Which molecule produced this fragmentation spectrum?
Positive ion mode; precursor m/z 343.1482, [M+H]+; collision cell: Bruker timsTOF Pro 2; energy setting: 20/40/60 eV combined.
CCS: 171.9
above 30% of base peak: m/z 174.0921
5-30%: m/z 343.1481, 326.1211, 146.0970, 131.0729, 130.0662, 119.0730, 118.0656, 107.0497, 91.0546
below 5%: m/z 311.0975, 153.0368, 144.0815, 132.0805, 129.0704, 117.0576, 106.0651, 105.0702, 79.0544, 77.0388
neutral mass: 342.1402
precursor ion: C19H23N2O2S+
fragments: 326.1211 C19H20NO2S+; 174.0921 C11H12NO+; 146.0970 C10H12N+; 118.0656 C8H8N+; 91.0546 C7H7+
neutral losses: H3N (ammonia) to 326.1211
diagnostic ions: 91.0546 = benzyl/tropylium
formula: C19H22N2O2S
rdbe: 10
groups: lactam; secondary amine; benzene ring
smiles: CS(=O)c1ccc(CNCc2cccc(N3CCCC3=O)c2)cc1
name: 1-[3-({[(4-methanesulfinylphenyl)methyl]amino}methyl)phenyl]pyrrolidin-2-one
